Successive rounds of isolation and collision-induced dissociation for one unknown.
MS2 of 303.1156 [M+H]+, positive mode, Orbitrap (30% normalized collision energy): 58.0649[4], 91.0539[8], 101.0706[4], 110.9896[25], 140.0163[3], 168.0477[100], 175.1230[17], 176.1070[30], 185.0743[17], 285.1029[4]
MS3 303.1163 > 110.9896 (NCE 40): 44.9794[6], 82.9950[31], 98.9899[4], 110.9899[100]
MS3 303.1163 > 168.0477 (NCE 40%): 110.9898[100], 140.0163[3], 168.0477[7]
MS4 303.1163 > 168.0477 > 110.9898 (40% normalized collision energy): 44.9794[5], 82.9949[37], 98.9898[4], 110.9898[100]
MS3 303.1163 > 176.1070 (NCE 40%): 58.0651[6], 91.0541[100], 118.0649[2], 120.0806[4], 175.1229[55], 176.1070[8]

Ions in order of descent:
C16H19N2O2S+ -(C11H16N2O)-> C5H3OS+
C16H19N2O2S+ -(C8H9NO)-> C8H10NOS+ -(C3H7N)-> C5H3OS+
C16H19N2O2S+ -(C5H5NOS)-> C11H14NO+
Formula: C16H18N2O2S
Smiles: O=C(Cc1ccccc1)NCCCNC(=O)c1cccs1
Name: N-{3-[(phenylacetyl)amino]propyl}thiophene-2-carboxamide
